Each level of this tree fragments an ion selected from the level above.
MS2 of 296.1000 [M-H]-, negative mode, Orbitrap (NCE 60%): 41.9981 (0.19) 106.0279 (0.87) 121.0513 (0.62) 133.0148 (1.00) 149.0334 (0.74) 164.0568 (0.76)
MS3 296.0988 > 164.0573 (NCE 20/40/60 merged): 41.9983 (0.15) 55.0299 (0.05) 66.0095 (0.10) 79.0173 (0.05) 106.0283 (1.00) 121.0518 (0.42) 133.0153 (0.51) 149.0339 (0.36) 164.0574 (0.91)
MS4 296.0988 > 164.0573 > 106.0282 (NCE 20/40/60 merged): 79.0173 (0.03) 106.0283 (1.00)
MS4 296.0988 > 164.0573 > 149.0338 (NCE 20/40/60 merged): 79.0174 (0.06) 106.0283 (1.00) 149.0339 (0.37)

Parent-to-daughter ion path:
C11H14N5O5- -(C5H8O4)-> C6H6N5O- -(C2H4NO)-> C4H2N4-
C11H14N5O5- -(C5H8O4)-> C6H6N5O- -(CH3)-> C5H3N5O-
{"formula": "C11H15N5O5", "np_class": "Carbohydrates / Nucleosides", "smiles": "CNc1nc(=O)c2ncn(C3OC(CO)C(O)C3O)c2[nH]1", "name": "N2-methyl-guanosine"}
